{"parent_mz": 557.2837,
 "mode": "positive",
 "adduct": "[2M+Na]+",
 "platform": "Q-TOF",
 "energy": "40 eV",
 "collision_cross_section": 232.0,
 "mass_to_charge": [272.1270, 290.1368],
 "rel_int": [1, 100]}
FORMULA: C14H21NO4
FRAGMENTS: 290.1368 C14H21NNaO4+
